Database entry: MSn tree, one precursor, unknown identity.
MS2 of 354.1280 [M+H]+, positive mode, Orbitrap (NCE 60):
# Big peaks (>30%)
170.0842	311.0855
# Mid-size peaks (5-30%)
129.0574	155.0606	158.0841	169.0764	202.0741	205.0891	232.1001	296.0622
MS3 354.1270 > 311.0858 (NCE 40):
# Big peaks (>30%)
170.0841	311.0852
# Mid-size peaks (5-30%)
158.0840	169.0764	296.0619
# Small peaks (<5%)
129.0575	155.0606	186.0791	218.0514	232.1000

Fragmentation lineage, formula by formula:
C19H20N3O2S+ -(C2H5N)-> C17H15N2O2S+
Best-fit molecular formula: C19H19N3O2S
Structural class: Organoheterocyclic compounds > Diazinanes > Piperazines
Annotation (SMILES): C1CNCCN1c1cccc2cc(S(=O)(=O)c3ccccc3)cnc12
Known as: Intepirdine
